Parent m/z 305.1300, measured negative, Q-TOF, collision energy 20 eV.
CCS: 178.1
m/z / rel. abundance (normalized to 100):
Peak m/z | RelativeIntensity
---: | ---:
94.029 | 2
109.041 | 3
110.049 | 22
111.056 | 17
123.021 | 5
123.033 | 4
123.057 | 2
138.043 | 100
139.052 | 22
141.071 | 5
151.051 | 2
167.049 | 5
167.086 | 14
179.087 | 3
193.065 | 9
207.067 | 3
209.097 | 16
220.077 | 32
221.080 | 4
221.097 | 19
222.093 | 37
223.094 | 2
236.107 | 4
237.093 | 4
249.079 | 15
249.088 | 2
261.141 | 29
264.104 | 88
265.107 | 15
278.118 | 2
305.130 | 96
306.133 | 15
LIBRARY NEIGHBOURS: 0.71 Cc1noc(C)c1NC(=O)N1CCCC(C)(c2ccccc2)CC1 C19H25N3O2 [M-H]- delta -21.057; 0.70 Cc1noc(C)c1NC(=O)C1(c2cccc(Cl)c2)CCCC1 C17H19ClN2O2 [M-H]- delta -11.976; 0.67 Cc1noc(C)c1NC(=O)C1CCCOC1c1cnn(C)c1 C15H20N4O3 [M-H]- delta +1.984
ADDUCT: [M-H]-
NEUTRAL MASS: 306.1368
FORMULA: C19H18N2O2
SMILES: Cc1noc(C)c1NC(=O)C1CC1c1cccc2ccccc12
